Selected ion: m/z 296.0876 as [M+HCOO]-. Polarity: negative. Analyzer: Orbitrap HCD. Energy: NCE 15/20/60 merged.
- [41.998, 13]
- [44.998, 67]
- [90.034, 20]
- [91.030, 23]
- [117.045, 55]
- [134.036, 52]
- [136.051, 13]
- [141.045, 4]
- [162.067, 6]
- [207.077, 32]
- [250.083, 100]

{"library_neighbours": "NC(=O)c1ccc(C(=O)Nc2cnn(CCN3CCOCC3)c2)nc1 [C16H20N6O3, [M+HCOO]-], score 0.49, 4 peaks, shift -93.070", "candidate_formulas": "C6H13F4N3O3 (+0.4 ppm), C12H14FN3S (+0.6 ppm), C11H13N3O4 (-4.8 ppm), C9H12F3N3O2 (+4.9 ppm); 8 CHNOPSFCl formulas within 5 ppm", "formula": "C11H13N3O4", "fragments": "250.083 C11H12N3O4-, 207.077 C10H11N2O3-, 162.067 C8H8N3O-, 136.051 C6H6N3O-, 134.036 C6H4N3O-, 117.045 C7H5N2-, 91.030 C5H3N2-, 41.998 CNO-", "smiles": "C#Cc1cn(C2CC(O)C(CO)O2)c(=O)nc1N", "name": "5-Ethynyl-2'-deoxycytidine"}
